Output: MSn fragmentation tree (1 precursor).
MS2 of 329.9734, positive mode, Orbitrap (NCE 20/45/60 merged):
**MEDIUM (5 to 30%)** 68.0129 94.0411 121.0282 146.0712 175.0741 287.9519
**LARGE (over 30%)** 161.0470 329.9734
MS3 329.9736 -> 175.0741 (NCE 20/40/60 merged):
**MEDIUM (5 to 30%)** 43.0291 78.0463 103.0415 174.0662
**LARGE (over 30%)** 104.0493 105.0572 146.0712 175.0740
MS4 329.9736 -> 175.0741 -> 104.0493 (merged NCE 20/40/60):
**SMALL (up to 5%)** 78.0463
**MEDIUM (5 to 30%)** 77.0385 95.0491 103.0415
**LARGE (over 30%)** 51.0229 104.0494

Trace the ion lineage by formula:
C10H9IN3O2+ -(CIO)-> C9H9N3O+
- Precursor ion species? [M+H]+
- what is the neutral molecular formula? C10H8IN3O2
- Any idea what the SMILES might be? c1c(Oc2ccc(I)cc2)nc(N)[nH]c1=O
- Can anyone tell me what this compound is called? 2-amino-6-(4-iodophenoxy)-4-pyrimidinol
